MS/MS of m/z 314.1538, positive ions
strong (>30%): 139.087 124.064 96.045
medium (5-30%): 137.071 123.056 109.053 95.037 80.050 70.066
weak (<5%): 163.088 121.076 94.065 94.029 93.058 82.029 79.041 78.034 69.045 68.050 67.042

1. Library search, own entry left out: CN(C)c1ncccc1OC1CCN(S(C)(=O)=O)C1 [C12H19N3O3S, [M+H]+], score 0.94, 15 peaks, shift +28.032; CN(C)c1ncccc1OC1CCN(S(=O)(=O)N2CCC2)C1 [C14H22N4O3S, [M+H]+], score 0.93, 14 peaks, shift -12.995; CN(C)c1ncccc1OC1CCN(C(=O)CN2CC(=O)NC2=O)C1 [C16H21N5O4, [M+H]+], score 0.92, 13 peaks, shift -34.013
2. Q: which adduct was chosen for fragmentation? [M+H]+
3. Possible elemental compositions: C14H23N3O3S (+1.6 ppm), C17H19F4N (+3.7 ppm), C13H28ClNO3S (-4.2 ppm), C16H21F2NO3 (-7.7 ppm); 34 CHNOPSFCl formulas within 10 ppm
4. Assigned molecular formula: C14H23N3O3S
5. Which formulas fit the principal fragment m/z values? 139.087 C7H11N2O+; 137.071 C7H9N2O+; 124.064 C6H8N2O+; 123.056 C6H7N2O+; 109.053 C6H7NO+; 96.045 C5H6NO+; 95.037 C5H5NO+; 70.066 C4H8N+
6. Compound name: N,N-dimethyl-3-{[1-(propane-1-sulfonyl)pyrrolidin-3-yl]oxy}pyridin-2-amine
7. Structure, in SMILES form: O=S(=O)(CCC)N1CCC(Oc2cccnc2N(C)C)C1
8. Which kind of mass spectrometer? Bruker timsTOF Pro 2
9. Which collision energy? 60 eV
10. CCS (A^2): 165.3
